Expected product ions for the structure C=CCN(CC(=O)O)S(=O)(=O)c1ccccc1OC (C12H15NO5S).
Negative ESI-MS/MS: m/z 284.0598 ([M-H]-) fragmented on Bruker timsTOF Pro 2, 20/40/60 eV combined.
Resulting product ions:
77.0396 (61) C6H5-
105.0344 (22) C7H5O-
107.0503 (138) C7H7O-
171.0123 (999) C7H7O3S-
226.0546 (133) C10H12NO3S-
284.0593 (64) C12H14NO5S-
